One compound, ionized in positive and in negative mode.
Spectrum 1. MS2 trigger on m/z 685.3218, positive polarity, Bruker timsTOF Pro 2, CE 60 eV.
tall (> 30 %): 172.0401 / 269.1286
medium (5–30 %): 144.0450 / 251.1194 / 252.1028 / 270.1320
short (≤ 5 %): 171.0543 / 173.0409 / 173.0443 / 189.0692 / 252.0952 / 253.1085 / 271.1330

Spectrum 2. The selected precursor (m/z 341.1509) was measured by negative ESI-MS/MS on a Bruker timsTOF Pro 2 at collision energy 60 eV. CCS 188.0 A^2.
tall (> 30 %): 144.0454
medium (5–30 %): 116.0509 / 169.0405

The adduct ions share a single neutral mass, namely 342.1573 from 685.3218 as [2M+H]+, 342.1582 from 341.1509 as [M-H]-.
1. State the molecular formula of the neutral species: C19H22N2O4
2. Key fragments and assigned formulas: from the [2M+H]+ precursor, 269.1286 C16H17N2O2+; 252.1028 C16H14NO2+; 251.1194 C16H15N2O+; 172.0401 C10H6NO2+; 144.0450 C9H6NO+
3. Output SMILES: CCOC(=O)C1(NC(=O)c2cc3ccccc3c(=O)[nH]2)CCCCC1
